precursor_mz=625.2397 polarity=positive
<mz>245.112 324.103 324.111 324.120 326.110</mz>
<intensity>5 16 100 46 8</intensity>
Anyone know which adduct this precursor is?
[2M+Na]+
Suggest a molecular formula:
C16H19N3OS
Which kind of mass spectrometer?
Bruker timsTOF Pro 2
Collision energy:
60 eV
CCS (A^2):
258.7
